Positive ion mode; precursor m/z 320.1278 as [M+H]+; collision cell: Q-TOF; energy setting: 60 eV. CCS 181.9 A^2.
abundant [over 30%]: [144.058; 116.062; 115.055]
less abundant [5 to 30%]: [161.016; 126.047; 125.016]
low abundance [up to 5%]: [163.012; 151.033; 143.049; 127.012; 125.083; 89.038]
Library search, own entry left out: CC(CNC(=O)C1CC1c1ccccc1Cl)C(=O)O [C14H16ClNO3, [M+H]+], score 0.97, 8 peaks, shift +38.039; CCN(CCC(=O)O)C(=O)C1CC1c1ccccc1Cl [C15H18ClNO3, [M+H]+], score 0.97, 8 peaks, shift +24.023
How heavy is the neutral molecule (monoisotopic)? 319.1200
Which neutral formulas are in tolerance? C15H18ClN5O (+1.7 ppm), C13H14FN7O2 (+3.8 ppm), C10H20F3N3O3S (+8.7 ppm); 49 CHNOPSFCl formulas within 10 ppm
What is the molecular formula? C15H18ClN5O
Assigned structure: CCCC(NC(=O)C1CC1c1cccc(Cl)c1)c1nnn[nH]1
